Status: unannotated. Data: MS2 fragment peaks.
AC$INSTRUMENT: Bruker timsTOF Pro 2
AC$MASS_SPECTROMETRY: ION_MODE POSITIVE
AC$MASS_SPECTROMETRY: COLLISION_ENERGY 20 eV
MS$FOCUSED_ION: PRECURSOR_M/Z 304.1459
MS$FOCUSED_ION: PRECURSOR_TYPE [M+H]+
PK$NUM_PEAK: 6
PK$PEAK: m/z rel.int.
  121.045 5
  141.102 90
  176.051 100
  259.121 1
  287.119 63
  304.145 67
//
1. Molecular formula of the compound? C16H18FN3O2
2. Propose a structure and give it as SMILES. NC(=O)C1CCN(Cc2ncc(-c3ccc(F)cc3)o2)CC1
